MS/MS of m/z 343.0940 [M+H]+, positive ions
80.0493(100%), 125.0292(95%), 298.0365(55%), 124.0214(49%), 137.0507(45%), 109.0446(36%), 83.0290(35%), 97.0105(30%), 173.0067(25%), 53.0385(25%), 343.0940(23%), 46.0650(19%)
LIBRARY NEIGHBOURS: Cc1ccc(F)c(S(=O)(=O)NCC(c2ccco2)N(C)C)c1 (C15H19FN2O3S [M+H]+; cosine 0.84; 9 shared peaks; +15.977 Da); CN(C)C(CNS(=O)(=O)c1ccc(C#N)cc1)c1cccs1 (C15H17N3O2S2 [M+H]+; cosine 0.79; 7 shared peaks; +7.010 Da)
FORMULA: C15H19FN2O2S2
FRAGMENTS: 298.0365 C13H13FNO2S2+; 173.0067 C7H6FO2S+; 125.0292 C6H7NS+; 124.0214 C6H6NS+; 109.0446 C7H6F+; 97.0105 C5H5S+; 53.0385 C4H5+; 46.0650 C2H8N+
NEUTRAL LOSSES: C2H7N (dimethylamine or ethylamine) to 298.0365
DIAGNOSTIC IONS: 109.0446 = fluorobenzyl
SMILES: N(C)(C)C(CNS(=O)(=O)c1ccc(F)c(C)c1)c1ccsc1
INSTRUMENT: Orbitrap ID-X, MSn scans merged into one pseudo-MS2
COLLISION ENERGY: stepped or merged NCE 20/30/40/60
